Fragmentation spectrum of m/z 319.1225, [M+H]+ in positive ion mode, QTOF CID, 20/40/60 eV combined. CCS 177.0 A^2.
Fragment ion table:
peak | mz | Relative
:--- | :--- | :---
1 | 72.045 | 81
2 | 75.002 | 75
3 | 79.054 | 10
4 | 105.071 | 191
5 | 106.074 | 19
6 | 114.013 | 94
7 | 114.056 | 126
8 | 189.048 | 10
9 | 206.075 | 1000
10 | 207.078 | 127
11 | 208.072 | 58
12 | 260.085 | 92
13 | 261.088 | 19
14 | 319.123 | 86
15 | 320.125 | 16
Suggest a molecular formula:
C15H18N4O2S
Predicted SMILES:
Cc1ccc(Cc2nnc(NC(=O)CCNC(C)=O)s2)cc1
